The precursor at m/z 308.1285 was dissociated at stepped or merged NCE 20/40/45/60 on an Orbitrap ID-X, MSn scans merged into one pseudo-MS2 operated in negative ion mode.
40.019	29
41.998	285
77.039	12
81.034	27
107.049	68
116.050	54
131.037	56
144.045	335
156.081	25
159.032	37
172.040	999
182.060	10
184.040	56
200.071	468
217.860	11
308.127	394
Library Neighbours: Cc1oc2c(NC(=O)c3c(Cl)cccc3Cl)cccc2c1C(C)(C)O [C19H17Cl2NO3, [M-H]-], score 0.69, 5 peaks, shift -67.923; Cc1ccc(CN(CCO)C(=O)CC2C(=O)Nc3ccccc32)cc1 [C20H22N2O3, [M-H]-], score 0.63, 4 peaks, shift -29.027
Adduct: [M-H]-
Neutral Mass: 309.1365
Candidate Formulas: C7H19F4N7S (-0.3 ppm), C14H20ClN5O (+0.4 ppm), C9H17F2N7O3 (-1.0 ppm), C19H19NO3 (-2.3 ppm), C11H21ClFN5O2 (-3.2 ppm); 18 CHNOPSFCl formulas within 5 ppm
Formula: C19H19NO3
Fragments: 200.071 C12H10NO2-; 172.040 C10H6NO2-; 144.045 C9H6NO-
Smiles: O=c1c(CCCOCc2ccccc2)c(O)[nH]c2ccccc12
